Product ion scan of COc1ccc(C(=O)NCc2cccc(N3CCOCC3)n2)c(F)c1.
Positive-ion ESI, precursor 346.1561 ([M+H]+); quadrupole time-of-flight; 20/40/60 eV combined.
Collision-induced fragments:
S (30-100%): 346.157 [C18H21FN3O3+] 153.035 [C8H6FO2+]. M (5-30%): 177.103 110.017 95.030 [C6H4F+]. W (0-5%): 77.039.
Ion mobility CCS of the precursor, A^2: 181.0
